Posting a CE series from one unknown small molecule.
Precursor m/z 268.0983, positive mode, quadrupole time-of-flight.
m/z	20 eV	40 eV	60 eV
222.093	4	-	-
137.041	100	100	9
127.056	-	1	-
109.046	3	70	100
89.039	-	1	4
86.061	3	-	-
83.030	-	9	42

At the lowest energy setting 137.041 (C8H6FO+) is the base peak; at the highest, 109.046 (C7H6F+) is.
Fragmented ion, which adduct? [M+H]+
Assign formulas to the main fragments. 137.041 C8H6FO+, 109.046 C7H6F+
Composition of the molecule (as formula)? C13H14FNO4
Report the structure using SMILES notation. Cc1ccc(C(=O)N2CCOCC2C(=O)O)cc1F
